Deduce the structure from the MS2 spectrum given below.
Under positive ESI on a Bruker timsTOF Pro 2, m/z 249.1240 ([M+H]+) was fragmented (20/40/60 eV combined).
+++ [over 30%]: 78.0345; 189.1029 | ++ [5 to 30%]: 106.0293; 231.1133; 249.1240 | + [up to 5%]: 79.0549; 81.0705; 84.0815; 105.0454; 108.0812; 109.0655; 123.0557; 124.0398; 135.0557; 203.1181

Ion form [M+H]+; neutral M computed as 249.1240 - 1.0073 = 248.1167.
Candidate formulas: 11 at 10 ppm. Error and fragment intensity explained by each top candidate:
C13H16N2O3 +2.5 ppm, 100%
C7H17N6O2P +6.7 ppm, 91%
C11H13FN6 -7.5 ppm, 84%
Fragments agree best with C13H16N2O3, which has 7 rings plus double bonds and a +2.5 ppm error.
Key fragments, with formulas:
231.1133 C13H15N2O2+, loss of water (H2O)
189.1029 C11H13N2O+, loss of acetic acid (C2H4O2)
106.0293 C6H4NO+, loss of C7H13NO2
81.0705 C6H9+, loss of C7H8N2O3
78.0345 C5H4N+, loss of C8H13NO3
These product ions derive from O=C(O)CC1CCCCN1C(=O)c1ccccn1, molecular formula C13H16N2O3.
